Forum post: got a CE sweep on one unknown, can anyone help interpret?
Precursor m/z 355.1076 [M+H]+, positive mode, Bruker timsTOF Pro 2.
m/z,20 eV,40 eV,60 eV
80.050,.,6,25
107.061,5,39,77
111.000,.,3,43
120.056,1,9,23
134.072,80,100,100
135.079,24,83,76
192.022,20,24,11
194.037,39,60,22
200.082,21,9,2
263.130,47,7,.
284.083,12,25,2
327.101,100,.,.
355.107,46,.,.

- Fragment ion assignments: 134.072 C7H8N3+; 120.056 C6H6N3+; 111.000 C6H4Cl+; 107.061 C6H7N2+
- Molecular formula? C17H15ClN6O
- Output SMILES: Cc1c(C(=O)N2CCc3cncnc3C2)nnn1-c1cccc(Cl)c1
- Any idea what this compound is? 1-(3-chlorophenyl)-5-methyl-4-{5H,6H,7H,8H-pyrido[3,4-d]pyrimidine-7-carbonyl}-1H-1,2,3-triazole
